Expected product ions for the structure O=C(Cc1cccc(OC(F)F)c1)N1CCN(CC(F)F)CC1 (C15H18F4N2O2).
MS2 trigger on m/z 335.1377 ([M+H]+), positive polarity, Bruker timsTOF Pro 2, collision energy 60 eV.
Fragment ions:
77.038:11 79.054:6 83.029:26 88.056:35 91.054:5 92.031:5 107.049:61 108.062:75 109.045:100 117.057:5 120.062:7 149.089:9 151.105:28 157.046:92
